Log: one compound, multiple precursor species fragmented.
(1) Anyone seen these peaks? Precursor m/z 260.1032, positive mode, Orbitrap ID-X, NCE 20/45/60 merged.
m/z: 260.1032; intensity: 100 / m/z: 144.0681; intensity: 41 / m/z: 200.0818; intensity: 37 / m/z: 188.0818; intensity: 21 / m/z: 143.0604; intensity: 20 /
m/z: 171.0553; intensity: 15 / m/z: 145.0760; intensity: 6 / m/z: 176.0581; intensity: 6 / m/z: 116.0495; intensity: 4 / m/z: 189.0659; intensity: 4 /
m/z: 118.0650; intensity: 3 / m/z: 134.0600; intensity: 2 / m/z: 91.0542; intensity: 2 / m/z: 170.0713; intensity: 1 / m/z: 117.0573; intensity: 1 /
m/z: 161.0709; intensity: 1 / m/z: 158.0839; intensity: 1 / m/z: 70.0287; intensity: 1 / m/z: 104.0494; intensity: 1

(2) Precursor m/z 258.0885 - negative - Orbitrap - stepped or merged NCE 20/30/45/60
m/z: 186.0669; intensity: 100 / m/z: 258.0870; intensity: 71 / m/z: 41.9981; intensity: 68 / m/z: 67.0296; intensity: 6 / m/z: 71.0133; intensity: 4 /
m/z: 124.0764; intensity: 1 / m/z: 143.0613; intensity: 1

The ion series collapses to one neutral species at 259.0959 from 260.1032 as [M+H]+, 259.0958 from 258.0885 as [M-H]-.
{"formula": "C13H13N3O3", "fragments": "from the [M+H]+ precursor, 200.0818 C11H10N3O+, 188.0818 C10H10N3O+, 171.0553 C10H7N2O+, 144.0681 C9H8N2+, 143.0604 C9H7N2+", "smiles": "c1ccc(-n2ccnc2)cc1C(=O)NCCC(=O)O"}
